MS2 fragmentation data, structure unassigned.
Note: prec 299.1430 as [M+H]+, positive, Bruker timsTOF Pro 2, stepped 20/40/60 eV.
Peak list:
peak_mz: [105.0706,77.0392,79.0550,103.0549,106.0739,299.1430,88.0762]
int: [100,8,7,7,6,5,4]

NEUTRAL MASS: 298.1351
FRAGMENTS: 105.0706 C8H9+; 79.0550 C6H7+; 77.0392 C6H5+
FORMULA: C14H22N2O3S
SMILES: Cc1ccc(CNCCS(=O)(=O)N2CCOCC2)cc1
